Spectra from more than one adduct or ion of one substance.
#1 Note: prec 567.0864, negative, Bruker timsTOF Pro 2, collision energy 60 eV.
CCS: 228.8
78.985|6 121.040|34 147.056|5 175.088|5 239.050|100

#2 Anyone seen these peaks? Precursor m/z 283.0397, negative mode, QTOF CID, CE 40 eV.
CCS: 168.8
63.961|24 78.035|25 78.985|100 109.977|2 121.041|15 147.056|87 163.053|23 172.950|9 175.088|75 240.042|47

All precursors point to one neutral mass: 284.0468 from 567.0864 as [2M-H]-; 284.0470 from 283.0397 as [M-H]-.
1. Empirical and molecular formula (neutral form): C11H12N2O5S
2. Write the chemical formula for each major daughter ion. from the [2M-H]- precursor, 239.050 C10H11N2O3S-; 175.088 C10H11N2O-; 147.056 C8H7N2O-; 121.040 C6H5N2O-; 78.985 CH3O2S-
3. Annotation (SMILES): c1cc(C(=O)O)nc(C(=O)NC2CCS(=O)(=O)C2)c1
